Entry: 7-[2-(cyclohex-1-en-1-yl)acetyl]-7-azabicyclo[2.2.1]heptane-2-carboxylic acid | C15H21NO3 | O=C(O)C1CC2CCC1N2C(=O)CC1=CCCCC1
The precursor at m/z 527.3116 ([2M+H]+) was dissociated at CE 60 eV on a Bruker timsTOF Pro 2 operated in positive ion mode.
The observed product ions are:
strong (>30%): 79.054 [C6H7+] 124.076 [C7H10NO+] 142.086 [C7H12NO2+] 264.158 [C15H22NO3+]
medium (5-30%): 80.051 [C5H6N+] 124.088 [C8H12O+]
weak (<5%): 219.069
CCS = 222.5
